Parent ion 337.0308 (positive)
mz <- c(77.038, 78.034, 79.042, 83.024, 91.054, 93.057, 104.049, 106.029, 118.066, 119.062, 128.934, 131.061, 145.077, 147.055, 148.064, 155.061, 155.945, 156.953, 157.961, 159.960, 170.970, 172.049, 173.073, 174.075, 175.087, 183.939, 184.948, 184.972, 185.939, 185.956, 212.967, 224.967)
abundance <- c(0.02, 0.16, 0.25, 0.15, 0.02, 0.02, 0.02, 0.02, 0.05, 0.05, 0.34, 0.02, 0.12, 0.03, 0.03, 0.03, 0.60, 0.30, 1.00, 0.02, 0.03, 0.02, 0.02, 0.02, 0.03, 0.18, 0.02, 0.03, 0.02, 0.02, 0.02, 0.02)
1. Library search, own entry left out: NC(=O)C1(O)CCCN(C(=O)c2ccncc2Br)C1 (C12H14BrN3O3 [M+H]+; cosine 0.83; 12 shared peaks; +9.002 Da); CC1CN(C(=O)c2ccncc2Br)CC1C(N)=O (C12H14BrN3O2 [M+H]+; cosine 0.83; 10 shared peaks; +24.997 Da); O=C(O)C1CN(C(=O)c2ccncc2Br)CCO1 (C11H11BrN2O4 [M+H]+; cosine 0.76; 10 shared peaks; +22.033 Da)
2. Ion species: [M+H]+
3. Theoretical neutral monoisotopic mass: 336.0222
4. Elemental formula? C13H13BrN4O2
5. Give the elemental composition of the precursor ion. C13H14BrN4O2+
6. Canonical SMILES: Cc1noc(C2CCN(C(=O)c3ccncc3Br)C2)n1
7. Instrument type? Bruker timsTOF Pro 2
8. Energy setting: 60 eV
9. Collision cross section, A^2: 170.0
